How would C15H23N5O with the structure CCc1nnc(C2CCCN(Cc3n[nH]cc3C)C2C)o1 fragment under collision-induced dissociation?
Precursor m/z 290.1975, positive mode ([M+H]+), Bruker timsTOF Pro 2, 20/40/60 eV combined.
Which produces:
**low (0-5%)** 179.1184 [C10H15N2O+],152.1187 [C8H14N3+],140.1190 [C7H14N3+]
**high (30-100%)** 290.1987 [C15H24N5O+],196.1453 [C10H18N3O+],153.1031 [C8H13N2O+],95.0611 [C5H7N2+]
Collision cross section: 169.3
